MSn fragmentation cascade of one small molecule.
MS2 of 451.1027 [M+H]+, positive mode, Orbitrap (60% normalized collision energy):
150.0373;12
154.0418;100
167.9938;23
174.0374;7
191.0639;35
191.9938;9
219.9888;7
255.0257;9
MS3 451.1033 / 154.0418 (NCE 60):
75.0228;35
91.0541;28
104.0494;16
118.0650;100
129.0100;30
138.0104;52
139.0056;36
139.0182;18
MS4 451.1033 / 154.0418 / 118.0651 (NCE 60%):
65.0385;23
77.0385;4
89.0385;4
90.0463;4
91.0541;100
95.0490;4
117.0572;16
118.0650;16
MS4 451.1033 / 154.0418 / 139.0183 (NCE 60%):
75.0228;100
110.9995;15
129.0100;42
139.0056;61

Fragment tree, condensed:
C20H24ClN4O2S2+, minus C12H15N3O2S2 gives C8H9ClN+, minus ClH gives C8H8N+
C20H24ClN4O2S2+, minus C12H15N3O2S2 gives C8H9ClN+, minus CH3 gives C7H6ClN+
Formula: C20H23ClN4O2S2
Class: Piperazines
Name: 1-(3-CHLOROPHENYL)-4-{[2,5-DIMETHYL-4-(3-METHYL-1H-PYRAZOL-5-YL)THIOPHEN-3-YL]SULFONYL}PIPERAZINE
Smiles: Cc1cc(-c2c(C)sc(C)c2S(=O)(=O)N2CCN(c3cccc(Cl)c3)CC2)n[nH]1
